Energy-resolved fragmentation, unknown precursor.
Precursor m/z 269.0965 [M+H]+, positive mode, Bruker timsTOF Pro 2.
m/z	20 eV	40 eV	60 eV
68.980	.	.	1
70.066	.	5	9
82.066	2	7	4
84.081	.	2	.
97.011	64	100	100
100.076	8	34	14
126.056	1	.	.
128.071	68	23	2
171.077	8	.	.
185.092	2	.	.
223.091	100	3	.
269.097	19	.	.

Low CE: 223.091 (C11H15N2OS+) most intense. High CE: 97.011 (C5H5S+) most intense.
{"formula": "C12H16N2O3S", "smiles": "O=C(CN1CCCC1C(=O)O)NCc1cccs1", "name": "(2R)-1-({[(thiophen-2-yl)methyl]carbamoyl}methyl)pyrrolidine-2-carboxylic acid"}
